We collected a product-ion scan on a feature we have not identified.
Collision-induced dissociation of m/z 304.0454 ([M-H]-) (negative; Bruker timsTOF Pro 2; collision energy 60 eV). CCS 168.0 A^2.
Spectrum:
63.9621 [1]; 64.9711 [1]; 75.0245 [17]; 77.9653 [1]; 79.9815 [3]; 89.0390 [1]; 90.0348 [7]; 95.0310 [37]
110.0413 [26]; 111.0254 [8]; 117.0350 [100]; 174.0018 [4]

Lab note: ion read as [M-H]-, so M = 304.0454 + 1.0073 = 305.0527 Da.
formula_candidates=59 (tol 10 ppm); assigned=C15H12FNO3S; error=+1.6 ppm; rdbe=10
Product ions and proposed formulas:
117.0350 C8H5O-, loss of C7H6FNO2S
95.0310 C6H4F-, loss of C9H7NO3S
75.0245 C6H3-, loss of C9H8FNO3S
So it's O=S(=O)(NCc1cc2ccccc2o1)c1cccc(F)c1, which fits C15H12FNO3S.
